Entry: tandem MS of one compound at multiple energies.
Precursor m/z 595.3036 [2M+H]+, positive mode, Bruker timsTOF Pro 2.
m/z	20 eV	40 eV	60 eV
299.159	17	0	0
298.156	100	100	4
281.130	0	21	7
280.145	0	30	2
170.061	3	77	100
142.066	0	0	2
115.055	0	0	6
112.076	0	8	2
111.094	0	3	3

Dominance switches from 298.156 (C17H20N3O2+) to 170.061 (C11H8NO+) across the collision energy range.
- Write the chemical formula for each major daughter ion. 298.156 C17H20N3O2+, 281.130 C17H17N2O2+, 280.145 C17H18N3O+, 170.061 C11H8NO+
- Formula: C17H19N3O2
- Candidate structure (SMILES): CC1NC(=O)CCC1NC(=O)c1ccc(C2(C#N)CC2)cc1
